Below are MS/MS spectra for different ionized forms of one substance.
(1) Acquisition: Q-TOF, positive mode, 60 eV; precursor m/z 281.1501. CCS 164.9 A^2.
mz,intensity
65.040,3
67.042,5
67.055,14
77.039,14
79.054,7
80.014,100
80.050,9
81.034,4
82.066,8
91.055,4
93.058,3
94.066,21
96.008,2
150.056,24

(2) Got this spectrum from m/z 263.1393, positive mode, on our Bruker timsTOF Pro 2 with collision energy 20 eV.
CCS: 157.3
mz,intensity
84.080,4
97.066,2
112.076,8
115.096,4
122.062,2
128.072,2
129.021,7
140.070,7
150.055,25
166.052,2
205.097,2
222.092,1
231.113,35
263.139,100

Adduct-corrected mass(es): 280.1428 from 281.1501 as [M+H]+; 280.1426 from 263.1393 as [M+H-H2O]+.
formula: C14H20N2O4
fragments: from the [M+H-H2O]+ precursor, 231.113 C13H15N2O2+, 150.055 C8H8NO2+, 140.070 C7H10NO2+, 112.076 C6H10NO+, 84.080 C5H10N+
smiles: COC1CC(CO)N(C(=O)c2onc3c2CCCC3)C1
